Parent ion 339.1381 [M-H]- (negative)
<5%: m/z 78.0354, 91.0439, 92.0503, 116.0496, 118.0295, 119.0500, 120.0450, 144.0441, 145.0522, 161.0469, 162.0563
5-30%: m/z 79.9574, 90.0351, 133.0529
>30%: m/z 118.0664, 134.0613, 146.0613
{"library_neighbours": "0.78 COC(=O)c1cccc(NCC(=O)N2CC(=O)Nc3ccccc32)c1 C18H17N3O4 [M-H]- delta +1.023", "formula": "C16H24N2O4S", "fragments": "146.0613 C9H8NO-; 134.0613 C8H8NO-; 118.0664 C8H8N-; 90.0351 C6H4N-; 79.9574 O3S-", "groups": "carboxylic acid, aniline nitrogen, sulfonamide, benzene ring", "smiles": "CN(C1CCCCC1)S(=O)(=O)Nc1cccc(CCC(=O)O)c1", "name": "3-(3-{[cyclohexyl(methyl)sulfamoyl]amino}phenyl)propanoic acid", "instrument": "Bruker timsTOF Pro 2", "collision_energy": "60 eV", "ccs": "178.1"}
